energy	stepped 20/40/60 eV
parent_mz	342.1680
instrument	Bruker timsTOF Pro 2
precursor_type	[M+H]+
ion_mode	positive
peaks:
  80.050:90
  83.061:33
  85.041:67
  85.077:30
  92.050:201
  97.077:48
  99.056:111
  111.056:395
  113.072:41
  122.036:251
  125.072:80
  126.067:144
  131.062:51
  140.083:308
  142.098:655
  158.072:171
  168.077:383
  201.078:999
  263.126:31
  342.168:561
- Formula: C16H19N7O2
- Does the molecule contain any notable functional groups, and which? urea; pyridine; piperazine; pyrazole
- Substance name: 3-oxo-N-{1-[(pyridin-4-yl)methyl]-1H-pyrazol-3-yl}-octahydroimidazo[1,5-a]pyrazine-7-carboxamide
- Proposed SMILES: n1ccc(Cn2ccc(NC(=O)N3CCN4C(=O)NCC4C3)n2)cc1
